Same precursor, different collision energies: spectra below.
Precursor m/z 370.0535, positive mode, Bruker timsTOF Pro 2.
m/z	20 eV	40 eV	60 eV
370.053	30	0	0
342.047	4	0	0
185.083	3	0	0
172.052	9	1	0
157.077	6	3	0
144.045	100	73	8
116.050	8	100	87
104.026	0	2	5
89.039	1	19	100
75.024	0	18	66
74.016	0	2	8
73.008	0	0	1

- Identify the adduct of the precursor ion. [M+H]+
- What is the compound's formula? C17H12ClN5OS
- Suggested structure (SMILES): CN(C(=O)c1cccc(-n2ccnn2)c1)c1nc2ccc(Cl)cc2s1
